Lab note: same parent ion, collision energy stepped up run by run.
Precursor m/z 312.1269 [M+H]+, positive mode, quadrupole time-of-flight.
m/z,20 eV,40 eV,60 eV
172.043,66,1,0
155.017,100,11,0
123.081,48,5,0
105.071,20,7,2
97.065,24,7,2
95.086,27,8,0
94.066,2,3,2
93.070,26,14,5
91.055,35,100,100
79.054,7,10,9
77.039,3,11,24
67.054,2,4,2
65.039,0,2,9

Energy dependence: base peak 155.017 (C7H7O2S+) at low CE -> 91.055 (C7H7+) at high CE.
FORMULA	C15H21NO4S
SMILES	Cc1cccc(S(=O)(=O)NC2CC(O)C23CCOCC3)c1
